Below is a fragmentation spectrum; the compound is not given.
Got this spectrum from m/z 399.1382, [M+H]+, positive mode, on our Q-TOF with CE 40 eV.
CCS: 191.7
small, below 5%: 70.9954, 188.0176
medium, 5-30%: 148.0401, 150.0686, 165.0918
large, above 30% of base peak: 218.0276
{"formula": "C21H22N2O4S", "smiles": "O(C)c1cc(CCNCc2csc(-c3ccc4c(c3)OCO4)n2)ccc1OC"}
